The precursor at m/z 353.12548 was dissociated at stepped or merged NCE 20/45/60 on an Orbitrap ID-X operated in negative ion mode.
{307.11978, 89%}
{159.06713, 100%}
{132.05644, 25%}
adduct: [M+HCOO]-
formula: C17H16N4O2
precursor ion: C18H17N4O4-
smiles: OC(CNc1ncnc2ncccc12)c1ccc2c(c1)CCO2
